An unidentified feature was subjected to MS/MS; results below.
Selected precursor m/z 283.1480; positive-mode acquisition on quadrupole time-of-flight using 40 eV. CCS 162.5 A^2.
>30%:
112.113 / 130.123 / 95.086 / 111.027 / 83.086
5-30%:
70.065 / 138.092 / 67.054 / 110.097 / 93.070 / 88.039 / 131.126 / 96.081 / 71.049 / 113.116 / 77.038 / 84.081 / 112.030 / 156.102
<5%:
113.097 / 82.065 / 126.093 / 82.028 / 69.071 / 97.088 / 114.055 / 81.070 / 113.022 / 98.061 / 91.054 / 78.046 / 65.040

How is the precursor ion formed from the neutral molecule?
[M+H]+
Monoisotopic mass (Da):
282.1402
Precursor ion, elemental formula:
C14H23N2O2S+
Neutral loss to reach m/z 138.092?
C6H11NOS
Formula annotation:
C14H22N2O2S
Calculate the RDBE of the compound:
5
Structure, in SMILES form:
O=C(NCCc1ccsc1)N1CCCC(CO)CC1
